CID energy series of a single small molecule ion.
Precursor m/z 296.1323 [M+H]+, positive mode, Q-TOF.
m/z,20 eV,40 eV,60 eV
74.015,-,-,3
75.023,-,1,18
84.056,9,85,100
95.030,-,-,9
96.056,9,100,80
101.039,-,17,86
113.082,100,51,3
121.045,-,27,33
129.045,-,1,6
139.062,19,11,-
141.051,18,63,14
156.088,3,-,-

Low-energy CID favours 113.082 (C4H9N4+), whereas high-energy CID favours 84.056 (C3H6N3+).
Q: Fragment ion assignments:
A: 141.051 C8H7F2+, 139.062 C5H7N4O+, 113.082 C4H9N4+, 101.039 C8H5+, 96.056 C4H6N3+, 84.056 C3H6N3+, 75.023 C6H3+
Q: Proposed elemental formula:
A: C13H15F2N5O
Q: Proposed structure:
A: CC(NC(=O)NCc1ncnn1C)c1ccc(F)cc1F
Q: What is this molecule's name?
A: 1-[1-(2,4-difluorophenyl)ethyl]-3-[(1-methyl-1H-1,2,4-triazol-5-yl)methyl]urea
